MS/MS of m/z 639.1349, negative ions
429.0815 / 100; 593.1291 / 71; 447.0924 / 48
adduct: [M+HCOO]-
formula: C30H26O13
precursor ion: C31H27O15-
fragments: 593.1291 C30H25O13-; 447.0924 C21H19O11-; 429.0815 C21H17O10-
np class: Shikimates and Phenylpropanoids; Flavonoids
smiles: O=C(C=Cc1ccc(O)cc1)OC1C(c2c(O)cc(O)c3c(=O)cc(-c4ccc(O)c(O)c4)oc23)OC(CO)C(O)C1O
name: Orientin-2''-O-p-trans-coumarate
reported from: Trigonella foenum-graecum
instrument: Orbitrap ID-X
collision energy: 20% (normalized)
